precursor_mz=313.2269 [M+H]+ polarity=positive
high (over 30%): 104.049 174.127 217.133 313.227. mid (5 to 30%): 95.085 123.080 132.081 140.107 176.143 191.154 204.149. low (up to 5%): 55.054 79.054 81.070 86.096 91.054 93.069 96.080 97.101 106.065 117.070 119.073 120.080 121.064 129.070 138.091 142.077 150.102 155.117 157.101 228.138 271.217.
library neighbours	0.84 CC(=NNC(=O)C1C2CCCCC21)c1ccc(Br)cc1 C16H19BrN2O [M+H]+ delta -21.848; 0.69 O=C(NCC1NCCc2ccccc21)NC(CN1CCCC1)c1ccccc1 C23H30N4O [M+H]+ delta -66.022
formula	C20H28N2O
fragments	217.133 C13H17N2O+, 174.127 C12H16N+, 104.049 C7H6N+
groups	amide; benzene ring
smiles	C12CCCCC1C2C(=O)NN=C(CCCCC)c1ccccc1
instrument	Orbitrap ID-X
collision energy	NCE 30
